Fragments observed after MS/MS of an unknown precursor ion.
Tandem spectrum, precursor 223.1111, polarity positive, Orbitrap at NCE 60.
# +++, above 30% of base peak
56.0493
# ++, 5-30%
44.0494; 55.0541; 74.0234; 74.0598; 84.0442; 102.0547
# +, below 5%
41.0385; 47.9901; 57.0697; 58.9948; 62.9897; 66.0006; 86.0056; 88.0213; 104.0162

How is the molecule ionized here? [M+H]+. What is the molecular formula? C8H18N2O3S. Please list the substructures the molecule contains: carboxylic acid, primary amine. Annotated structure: CCCCS(=N)(=O)CCC(N)C(=O)O.
